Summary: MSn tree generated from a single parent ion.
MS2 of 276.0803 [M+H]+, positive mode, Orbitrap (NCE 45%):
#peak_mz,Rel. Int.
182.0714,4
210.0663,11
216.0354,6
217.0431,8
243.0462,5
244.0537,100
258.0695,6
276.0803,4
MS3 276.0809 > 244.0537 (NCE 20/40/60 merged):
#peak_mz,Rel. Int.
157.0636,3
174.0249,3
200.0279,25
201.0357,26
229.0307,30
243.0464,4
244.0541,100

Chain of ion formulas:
C13H14N3O2S+ -(CH4O)-> C12H10N3OS+
Q: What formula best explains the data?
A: C13H13N3O2S
Q: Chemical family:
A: Pyridines and derivatives / Bipyridines and oligopyridines
Q: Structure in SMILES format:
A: c1cccc(-c2cc(OC)c(SC)c(C=NO)n2)n1
Q: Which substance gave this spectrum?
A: Collismycin A
Q: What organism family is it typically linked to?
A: Streptomycetaceae
